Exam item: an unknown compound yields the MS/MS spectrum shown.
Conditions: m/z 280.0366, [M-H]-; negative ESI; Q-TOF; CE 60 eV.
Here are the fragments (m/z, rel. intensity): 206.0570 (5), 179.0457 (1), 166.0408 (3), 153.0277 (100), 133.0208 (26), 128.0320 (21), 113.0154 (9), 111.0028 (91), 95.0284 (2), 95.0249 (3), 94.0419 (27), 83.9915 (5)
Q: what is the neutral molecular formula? C12H9F2N3OS
Compound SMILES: c1c(NC(=O)CSc2ncccn2)ccc(F)c1F
